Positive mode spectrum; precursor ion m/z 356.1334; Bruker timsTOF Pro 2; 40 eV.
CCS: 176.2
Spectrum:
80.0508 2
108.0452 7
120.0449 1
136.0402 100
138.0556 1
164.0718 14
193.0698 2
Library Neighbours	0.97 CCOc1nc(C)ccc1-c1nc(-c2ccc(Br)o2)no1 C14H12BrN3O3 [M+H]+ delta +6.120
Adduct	[M+H]+
Neutral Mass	355.1256
Formula	C15H16F3N5O2
Fragments	164.0718 C9H10NO2+; 136.0402 C7H6NO2+
Groups	amide, pyridine, trifluoromethyl
Smiles	CCOc1nc(C)ccc1C(=O)N1CCn2c(nnc2C(F)(F)F)C1
